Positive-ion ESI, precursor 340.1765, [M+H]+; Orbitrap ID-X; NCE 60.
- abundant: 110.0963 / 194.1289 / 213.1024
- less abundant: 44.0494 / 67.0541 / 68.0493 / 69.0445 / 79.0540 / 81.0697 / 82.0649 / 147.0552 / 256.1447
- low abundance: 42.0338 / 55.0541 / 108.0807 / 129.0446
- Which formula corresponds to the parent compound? C18H21N5O2
- In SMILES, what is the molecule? Cc1noc(CN2CCC(Cn3cnc4ccccc4c3=O)CC2)n1
